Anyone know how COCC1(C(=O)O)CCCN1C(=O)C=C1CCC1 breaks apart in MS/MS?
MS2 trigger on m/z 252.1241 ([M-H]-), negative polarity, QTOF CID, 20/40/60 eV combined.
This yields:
above 30% of base peak: [93.0351 [C6H5O-] 148.0763 [C9H10NO-] 176.1080 [C11H14NO-] 252.1255 [C13H18NO4-]]
5-30%: [82.0664 [C5H8N-] 145.0525 146.0610 [C9H8NO-] 158.0816 [C7H12NO3-] 174.0914 [C11H12NO-]]
below 5%: [120.0568 [C8H8O-] 121.0667 [C8H9O-]]
Ion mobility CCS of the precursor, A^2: 162.1
